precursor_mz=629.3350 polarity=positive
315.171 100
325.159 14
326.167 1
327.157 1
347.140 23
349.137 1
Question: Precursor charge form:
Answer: [2M+H]+
Question: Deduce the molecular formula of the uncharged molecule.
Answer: C18H22N2O3
Question: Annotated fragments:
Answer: 315.171 C18H23N2O3+
Question: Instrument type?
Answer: Bruker timsTOF Pro 2
Question: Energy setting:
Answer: 20 eV
Question: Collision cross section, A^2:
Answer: 251.6
